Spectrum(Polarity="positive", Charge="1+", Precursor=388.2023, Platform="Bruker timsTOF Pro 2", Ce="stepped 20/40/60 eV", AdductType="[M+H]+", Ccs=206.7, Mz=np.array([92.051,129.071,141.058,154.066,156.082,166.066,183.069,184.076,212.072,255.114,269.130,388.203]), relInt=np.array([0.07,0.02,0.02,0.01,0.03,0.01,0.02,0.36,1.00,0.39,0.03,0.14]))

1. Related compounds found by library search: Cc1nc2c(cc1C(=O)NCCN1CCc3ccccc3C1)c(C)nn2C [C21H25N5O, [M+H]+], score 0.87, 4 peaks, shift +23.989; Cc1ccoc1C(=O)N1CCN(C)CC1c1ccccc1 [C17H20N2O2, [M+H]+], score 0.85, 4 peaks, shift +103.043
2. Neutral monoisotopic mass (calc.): 387.1947
3. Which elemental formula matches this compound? C24H25N3O2
4. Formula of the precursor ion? C24H26N3O2+
5. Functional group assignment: amide; tertiary amine; benzene ring; pyridine; piperazine
6. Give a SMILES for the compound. Cc1ccnc(Oc2ccc(C(=O)N3CCN(C)CC3c3ccccc3)cc2)c1
